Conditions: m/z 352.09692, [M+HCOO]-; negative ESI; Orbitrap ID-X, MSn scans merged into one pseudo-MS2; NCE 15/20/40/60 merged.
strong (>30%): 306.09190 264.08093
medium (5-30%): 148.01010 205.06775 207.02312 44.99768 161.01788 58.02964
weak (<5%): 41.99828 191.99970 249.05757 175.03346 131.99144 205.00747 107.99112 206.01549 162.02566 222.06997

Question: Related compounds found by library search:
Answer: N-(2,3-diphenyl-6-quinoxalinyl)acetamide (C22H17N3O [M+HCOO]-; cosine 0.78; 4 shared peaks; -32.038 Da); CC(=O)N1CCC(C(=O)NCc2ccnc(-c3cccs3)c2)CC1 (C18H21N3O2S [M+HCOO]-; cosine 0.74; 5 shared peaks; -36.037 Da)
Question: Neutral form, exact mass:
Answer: 307.0991
Question: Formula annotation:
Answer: C14H17N3O3S
Question: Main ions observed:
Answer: 306.09190 C14H16N3O3S-; 264.08093 C12H14N3O2S-; 148.01010 C7H4N2S-
Question: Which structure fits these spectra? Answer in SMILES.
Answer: COC(=O)c1cnc(NCCCNC(C)=O)c2ccsc12
